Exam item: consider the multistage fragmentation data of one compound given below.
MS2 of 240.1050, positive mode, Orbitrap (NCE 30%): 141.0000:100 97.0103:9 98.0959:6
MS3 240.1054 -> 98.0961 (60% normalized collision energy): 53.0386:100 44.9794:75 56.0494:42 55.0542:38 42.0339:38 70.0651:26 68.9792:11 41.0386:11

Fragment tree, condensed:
C12H18NO2S+ -(C6H6O2S)-> C6H12N+
Precursor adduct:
[M+H]+
Which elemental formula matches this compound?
C12H17NO2S
What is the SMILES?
CC1CCCCN1Cc1ccc(C(=O)O)s1
